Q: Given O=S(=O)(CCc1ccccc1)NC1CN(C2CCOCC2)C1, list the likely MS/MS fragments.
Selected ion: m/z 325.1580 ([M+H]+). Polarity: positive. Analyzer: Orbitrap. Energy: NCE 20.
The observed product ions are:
(105.070;0.14) C8H9+; (114.091;0.07) C6H12NO+; (325.158;1.00) C16H25N2O3S+
